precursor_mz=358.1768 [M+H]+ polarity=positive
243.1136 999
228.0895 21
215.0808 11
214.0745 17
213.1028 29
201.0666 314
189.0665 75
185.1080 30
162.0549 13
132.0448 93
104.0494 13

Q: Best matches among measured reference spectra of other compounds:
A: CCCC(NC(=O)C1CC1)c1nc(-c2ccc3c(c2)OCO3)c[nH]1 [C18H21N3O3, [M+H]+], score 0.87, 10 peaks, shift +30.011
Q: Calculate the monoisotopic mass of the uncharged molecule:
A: 357.1689
Q: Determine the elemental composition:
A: C19H23N3O4
Q: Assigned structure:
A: CCCC(NC(=O)C1CCOC1)c1nc(-c2ccc3c(c2)OCO3)c[nH]1
Q: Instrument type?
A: Bruker timsTOF Pro 2
Q: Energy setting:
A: 40 eV
Q: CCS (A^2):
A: 191.2
